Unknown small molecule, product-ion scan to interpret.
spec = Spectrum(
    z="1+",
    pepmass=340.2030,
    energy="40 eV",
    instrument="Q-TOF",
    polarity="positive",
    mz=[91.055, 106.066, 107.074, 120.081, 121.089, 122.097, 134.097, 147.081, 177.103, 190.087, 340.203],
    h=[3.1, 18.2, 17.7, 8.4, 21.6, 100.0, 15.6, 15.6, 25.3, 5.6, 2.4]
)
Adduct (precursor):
[M+H]+
Monoisotopic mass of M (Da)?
339.1947
What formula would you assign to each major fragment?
177.103 C10H13N2O+; 122.097 C8H12N+; 121.089 C8H11N+; 107.074 C7H9N+; 106.066 C7H8N+
Peak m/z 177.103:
C10H13N2O+
List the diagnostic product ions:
91.055 = benzyl/tropylium
What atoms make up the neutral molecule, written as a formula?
C20H25N3O2
Total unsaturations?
10
2D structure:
CC(C)(CNC(=O)NCC1CCOc2ccccc21)c1ccncc1
Exam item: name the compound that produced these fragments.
3-[(3,4-dihydro-2H-1-benzopyran-4-yl)methyl]-1-[2-methyl-2-(pyridin-4-yl)propyl]urea
